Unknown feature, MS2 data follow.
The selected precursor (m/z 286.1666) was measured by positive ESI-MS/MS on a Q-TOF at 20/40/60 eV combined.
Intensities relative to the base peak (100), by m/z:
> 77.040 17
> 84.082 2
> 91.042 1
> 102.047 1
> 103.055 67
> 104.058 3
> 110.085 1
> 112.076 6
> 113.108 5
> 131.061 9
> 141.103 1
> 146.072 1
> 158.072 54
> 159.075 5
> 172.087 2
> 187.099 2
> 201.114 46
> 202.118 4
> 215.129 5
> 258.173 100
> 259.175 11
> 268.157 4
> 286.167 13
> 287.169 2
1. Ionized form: [M+H]+
2. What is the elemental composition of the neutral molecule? C15H19N5O
3. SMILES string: c1(CN2CCNC(=O)C2(C)C)ncn(-c2ccccc2)n1
4. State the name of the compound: 3,3-dimethyl-4-[(1-phenyl-1H-1,2,4-triazol-3-yl)methyl]piperazin-2-one
